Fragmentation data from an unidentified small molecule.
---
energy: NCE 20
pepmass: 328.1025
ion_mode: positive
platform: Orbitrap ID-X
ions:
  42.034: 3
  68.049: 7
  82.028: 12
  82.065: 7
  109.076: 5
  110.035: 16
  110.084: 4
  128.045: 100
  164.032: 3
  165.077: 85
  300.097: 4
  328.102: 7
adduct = [M+H]+
neutral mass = 327.0943
fragments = 165.077 C7H9N4O+; 110.035 C4H4N3O+; 82.028 C4H4NO+
formula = C13H12F3N5O2
rdbe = 9
smiles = Cn1cc(C(=O)N2CC(Oc3ccnc(C(F)(F)F)c3)C2)nn1
